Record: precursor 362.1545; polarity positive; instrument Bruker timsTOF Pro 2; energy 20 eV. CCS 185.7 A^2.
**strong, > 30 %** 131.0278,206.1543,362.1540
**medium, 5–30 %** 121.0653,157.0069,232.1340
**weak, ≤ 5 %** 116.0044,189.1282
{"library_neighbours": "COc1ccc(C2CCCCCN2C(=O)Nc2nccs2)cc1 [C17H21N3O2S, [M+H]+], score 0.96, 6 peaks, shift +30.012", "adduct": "[M+H]+", "formula": "C18H23N3O3S", "fragments": "232.1340 C14H18NO2+; 206.1543 C13H20NO+; 157.0069 C5H5N2O2S+; 131.0278 C4H7N2OS+; 121.0653 C8H9O+", "groups": "methoxy; urea; benzene ring; thiazole", "smiles": "C1CCCN(C(=O)Nc2ncc(OC)s2)C(c2ccc(OC)cc2)C1", "name": "N-(5-methoxy-1,3-thiazol-2-yl)-2-(4-methoxyphenyl)azepane-1-carboxamide"}
